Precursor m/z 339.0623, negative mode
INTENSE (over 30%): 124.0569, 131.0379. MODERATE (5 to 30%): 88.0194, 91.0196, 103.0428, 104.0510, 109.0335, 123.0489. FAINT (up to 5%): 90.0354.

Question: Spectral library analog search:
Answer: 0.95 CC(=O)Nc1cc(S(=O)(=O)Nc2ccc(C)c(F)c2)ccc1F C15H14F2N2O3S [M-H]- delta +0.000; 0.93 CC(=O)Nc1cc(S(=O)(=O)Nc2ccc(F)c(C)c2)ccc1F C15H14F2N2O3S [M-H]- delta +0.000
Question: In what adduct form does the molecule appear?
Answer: [M-H]-
Question: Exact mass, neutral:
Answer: 340.0693
Question: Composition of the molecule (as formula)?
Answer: C15H14F2N2O3S
Question: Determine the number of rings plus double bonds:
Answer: 9
Question: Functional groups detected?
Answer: amide; aniline nitrogen; sulfonamide; benzene ring; aryl fluoride
Question: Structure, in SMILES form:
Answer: CC(=O)Nc1cc(S(=O)(=O)Nc2cc(C)ccc2F)ccc1F
Question: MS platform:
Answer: Bruker timsTOF Pro 2
Question: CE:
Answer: 60 eV
Question: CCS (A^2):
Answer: 172.1
